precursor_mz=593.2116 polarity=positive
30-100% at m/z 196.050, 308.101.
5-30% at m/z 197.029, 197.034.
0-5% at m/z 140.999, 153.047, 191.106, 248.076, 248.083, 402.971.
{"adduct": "[2M+Na]+", "neutral_mass": "285.1113", "formula": "C15H15N3O3", "fragments": "308.101 C15H15N3NaO3+; 248.083 C15H10N3O+; 196.050 C11H6N3O+", "smiles": "O=C(O)CC1(NC(=O)c2ccc3cccnc3n2)CCC1", "name": "2-[1-(1,8-naphthyridine-2-amido)cyclobutyl]acetic acid", "instrument": "Bruker timsTOF Pro 2", "collision_energy": "60 eV", "ccs": "226.1"}
